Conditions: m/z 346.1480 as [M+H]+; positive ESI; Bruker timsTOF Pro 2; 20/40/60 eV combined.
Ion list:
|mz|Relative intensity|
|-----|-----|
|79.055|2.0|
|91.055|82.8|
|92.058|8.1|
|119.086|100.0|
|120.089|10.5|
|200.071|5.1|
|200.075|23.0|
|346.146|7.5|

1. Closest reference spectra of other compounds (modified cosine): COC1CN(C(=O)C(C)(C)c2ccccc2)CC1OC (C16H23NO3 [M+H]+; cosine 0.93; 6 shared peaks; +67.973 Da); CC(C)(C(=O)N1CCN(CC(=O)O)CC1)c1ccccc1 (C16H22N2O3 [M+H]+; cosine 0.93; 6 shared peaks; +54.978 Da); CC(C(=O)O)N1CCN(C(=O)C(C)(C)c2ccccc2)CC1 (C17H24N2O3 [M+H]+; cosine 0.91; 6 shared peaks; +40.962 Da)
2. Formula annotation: C19H23NO3S
3. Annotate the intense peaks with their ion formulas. 200.075 C9H14NO2S+; 119.086 C9H11+; 91.055 C7H7+
4. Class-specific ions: 91.055 = benzyl/tropylium
5. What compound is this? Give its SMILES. c1cccc(CS(=O)(=O)CCNC(=O)C(C)(C)c2ccccc2)c1
